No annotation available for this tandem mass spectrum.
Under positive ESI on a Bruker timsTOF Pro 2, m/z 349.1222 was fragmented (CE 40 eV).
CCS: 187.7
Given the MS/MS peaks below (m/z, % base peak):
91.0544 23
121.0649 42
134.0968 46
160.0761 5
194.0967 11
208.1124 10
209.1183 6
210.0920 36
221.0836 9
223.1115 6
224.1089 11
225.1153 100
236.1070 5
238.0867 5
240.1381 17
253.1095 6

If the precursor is [M+H]+, then M = 349.1222 - 1.0073 = 348.1149 Da.
93 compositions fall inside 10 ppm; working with C17H20N2O4S (+1.6 ppm; RDBE 9).
Fragments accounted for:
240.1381 C16H18NO+, loss of CH3NO3S
208.1124 C15H14N+, loss of C2H7NO4S
134.0968 C9H12N+, loss of C8H9NO4S
121.0649 C8H9O+, loss of C9H12N2O3S
91.0544 C7H7+, loss of C10H14N2O4S; benzyl/tropylium
Substructures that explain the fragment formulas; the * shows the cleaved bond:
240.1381 *c1cc(C)c(C)c(NC(=O)Cc2ccccc2*)c1
121.0649 *Cc1ccccc1OC
91.0544 *Cc1ccccc1*
Solution: N-(2,3-dimethyl-5-sulfamoylphenyl)-2-(2-methoxyphenyl)acetamide (C17H20N2O4S), SMILES c1ccc(CC(=O)Nc2cc(S(N)(=O)=O)cc(C)c2C)c(OC)c1.
